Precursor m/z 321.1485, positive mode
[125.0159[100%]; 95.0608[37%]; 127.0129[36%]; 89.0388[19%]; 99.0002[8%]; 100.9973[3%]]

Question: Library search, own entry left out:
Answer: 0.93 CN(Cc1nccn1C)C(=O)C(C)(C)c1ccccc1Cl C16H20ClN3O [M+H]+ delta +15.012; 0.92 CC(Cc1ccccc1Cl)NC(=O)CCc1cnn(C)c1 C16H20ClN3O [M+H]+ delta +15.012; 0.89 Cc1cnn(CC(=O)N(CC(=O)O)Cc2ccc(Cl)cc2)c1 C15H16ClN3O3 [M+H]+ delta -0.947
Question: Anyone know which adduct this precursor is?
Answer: [M+H]+
Question: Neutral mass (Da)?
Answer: 320.1404
Question: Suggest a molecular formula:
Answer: C16H21ClN4O
Question: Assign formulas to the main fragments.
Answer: 125.0159 C7H6Cl+; 95.0608 C5H7N2+; 89.0388 C7H5+
Question: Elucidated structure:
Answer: N(CC)(CC(=O)NCc1cnn(C)c1)Cc1ccccc1Cl
Question: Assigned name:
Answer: 2-{[(2-chlorophenyl)methyl](ethyl)amino}-N-[(1-methyl-1H-pyrazol-4-yl)methyl]acetamide
Question: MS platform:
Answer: Bruker timsTOF Pro 2
Question: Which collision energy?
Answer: 60 eV
Question: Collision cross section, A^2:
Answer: 174.7
